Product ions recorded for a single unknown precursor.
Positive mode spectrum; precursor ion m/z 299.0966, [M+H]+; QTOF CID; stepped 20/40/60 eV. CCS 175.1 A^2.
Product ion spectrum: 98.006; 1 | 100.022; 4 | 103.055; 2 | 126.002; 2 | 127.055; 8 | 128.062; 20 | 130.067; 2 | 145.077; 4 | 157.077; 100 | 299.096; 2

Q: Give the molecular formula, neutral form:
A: C15H14N4OS
Q: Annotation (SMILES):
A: Cc1ncc(C(=O)NCc2ccc(-c3ccn[nH]3)cc2)s1
